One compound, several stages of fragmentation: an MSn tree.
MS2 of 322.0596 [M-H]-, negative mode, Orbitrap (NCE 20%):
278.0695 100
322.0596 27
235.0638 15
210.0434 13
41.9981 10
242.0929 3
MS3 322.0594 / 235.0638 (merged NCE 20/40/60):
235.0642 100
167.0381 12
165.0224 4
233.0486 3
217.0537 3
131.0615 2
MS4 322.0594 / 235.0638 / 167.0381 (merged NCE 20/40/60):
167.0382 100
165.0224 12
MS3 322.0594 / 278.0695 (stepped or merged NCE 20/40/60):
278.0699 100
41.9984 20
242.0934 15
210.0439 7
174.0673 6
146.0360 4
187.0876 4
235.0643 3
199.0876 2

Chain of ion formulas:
C14H13ClN3O4-, minus C2HNO3 gives C12H12ClN2O-, minus C4H4O gives C8H8ClN2-
C14H13ClN3O4-, minus CO2 gives C13H13ClN3O2-
Question: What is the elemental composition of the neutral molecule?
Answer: C14H14ClN3O4
Question: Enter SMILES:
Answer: O=C(Nc1ccc(Cl)c(N2CCNC2=O)c1)C1(C(=O)O)CC1
